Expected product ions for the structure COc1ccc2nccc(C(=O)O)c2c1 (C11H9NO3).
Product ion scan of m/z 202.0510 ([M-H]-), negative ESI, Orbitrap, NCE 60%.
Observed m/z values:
{114.0343, 20} "C8H4N-"
{115.0423, 16} "C8H5N-"
{118.0295, 11}
{142.0293, 69} "C9H4NO-"
{143.0371, 100} "C9H5NO-"
{144.0448, 16} "C9H6NO-"
{146.0243, 35}
